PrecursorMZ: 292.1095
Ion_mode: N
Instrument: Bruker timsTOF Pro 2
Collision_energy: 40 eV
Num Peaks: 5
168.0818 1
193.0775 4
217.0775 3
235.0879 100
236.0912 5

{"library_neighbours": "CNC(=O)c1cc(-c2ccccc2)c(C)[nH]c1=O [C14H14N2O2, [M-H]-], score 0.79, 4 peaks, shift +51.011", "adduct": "[M-H]-", "neutral_mass": "293.1164", "formula": "C17H15N3O2", "precursor_ion": "C17H14N3O2-", "groups": "amide, benzene ring, pyrimidine", "smiles": "CNC(=O)Cc1nc2ccc(-c3ccccc3)cc2c(=O)[nH]1"}
